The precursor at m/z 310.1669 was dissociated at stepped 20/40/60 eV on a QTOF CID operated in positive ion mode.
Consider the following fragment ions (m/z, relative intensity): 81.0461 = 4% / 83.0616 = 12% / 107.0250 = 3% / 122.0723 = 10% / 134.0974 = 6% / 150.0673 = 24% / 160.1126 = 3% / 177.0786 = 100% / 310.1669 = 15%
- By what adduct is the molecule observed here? [M+H]+
- What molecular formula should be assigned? C17H19N5O
- 2D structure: Cc1noc2ncnc(N3CCN(C)CC3c3ccccc3)c12
- Exam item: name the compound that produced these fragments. 4-methyl-1-{3-methyl-[1,2]oxazolo[5,4-d]pyrimidin-4-yl}-2-phenylpiperazine
